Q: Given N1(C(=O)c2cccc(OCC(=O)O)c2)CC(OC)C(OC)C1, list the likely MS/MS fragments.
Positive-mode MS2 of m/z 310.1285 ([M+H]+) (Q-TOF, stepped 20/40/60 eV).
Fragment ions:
310.129 30
179.035 100
151.039 18
121.029 5
109.029 14
105.034 6
93.034 7
92.026 8
81.034 5
77.039 8
75.023 3
65.039 2
